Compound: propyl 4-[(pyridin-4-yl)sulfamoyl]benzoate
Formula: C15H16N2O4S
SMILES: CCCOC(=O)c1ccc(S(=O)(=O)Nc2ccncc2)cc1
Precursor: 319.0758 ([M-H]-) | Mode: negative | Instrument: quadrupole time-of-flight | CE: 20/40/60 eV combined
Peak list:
90.035 2
92.027 3
92.039 9
93.035 4
93.046 14
167.062 14
168.070 40
169.077 31
213.068 9
255.114 15
277.029 9
319.076 100
